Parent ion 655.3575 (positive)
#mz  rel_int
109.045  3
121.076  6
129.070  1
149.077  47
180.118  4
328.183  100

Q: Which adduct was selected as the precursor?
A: [2M+H]+
Q: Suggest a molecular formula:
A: C19H22FN3O
Q: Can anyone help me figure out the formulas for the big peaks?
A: 180.118 C11H15FN+, 121.076 C7H9N2+, 109.045 C7H6F+
Q: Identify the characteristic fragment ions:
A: 109.045 = fluorobenzyl
Q: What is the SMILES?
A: CN(C(=O)C1CCCc2[nH]ncc21)C(c1ccc(F)cc1)C1CC1
Q: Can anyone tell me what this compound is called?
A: N-[cyclopropyl(4-fluorophenyl)methyl]-N-methyl-4,5,6,7-tetrahydro-1H-indazole-4-carboxamide
Q: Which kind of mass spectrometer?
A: Bruker timsTOF Pro 2
Q: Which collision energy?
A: stepped 20/40/60 eV
Q: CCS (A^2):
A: 256.5
